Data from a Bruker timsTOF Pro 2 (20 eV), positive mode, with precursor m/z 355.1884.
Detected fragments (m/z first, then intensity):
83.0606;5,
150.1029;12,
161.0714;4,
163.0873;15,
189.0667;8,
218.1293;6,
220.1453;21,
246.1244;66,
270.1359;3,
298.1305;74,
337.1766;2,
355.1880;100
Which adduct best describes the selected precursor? [M+H]+
Neutral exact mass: 354.1804
Which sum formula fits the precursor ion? C18H23N6O2+
Interpreted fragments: 298.1305 C15H16N5O2+; 246.1244 C13H16N3O2+; 220.1453 C12H18N3O+; 163.0873 C9H11N2O+; 150.1029 C8H12N3+
What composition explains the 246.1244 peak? C13H16N3O2+
Which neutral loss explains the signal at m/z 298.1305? C3H7N
State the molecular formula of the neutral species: C18H22N6O2
Total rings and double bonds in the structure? 11
Substructure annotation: amide; lactam; imidazole; pyrimidine
What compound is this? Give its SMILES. C(=O)(Nc1cnc(C)nc1)C1CCC(=O)N(C2CC2)C1c1nccn1C
